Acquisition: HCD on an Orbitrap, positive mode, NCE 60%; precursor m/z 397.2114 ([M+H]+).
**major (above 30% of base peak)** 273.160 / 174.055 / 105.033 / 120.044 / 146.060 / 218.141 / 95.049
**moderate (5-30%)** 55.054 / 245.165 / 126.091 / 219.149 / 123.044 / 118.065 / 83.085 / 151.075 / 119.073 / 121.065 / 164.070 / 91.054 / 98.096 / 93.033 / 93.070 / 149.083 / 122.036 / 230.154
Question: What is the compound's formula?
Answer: C23H28N2O4
Question: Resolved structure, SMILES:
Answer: COc1ccccc1OC(C)C(=O)Nc1cccc(C(=O)N2CCC(C)CC2)c1
